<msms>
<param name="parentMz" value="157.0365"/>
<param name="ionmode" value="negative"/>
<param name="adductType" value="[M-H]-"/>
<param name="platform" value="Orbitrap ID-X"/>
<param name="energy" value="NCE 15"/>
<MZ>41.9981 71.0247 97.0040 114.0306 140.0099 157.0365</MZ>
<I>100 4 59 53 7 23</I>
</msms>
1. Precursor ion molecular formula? C4H5N4O3-
2. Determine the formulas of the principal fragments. 140.0099 C4H2N3O3-; 114.0306 C3H4N3O2-; 97.0040 C3HN2O2-; 71.0247 C2H3N2O-; 41.9981 CNO-
3. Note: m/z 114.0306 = C3H4N3O2-
4. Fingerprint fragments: 41.9981 = cyanate
5. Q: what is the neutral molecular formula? C4H6N4O3
6. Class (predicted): Imidazoles
7. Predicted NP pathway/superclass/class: Alkaloids; Pseudoalkaloids
8. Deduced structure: NC(=O)NC1NC(=O)NC1=O
9. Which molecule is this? allantoin
10. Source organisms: Aristolochia mollissima, Aristolochia kaempferi, Solanum lycopersicum, Rhinacanthus nasutus and 32 more
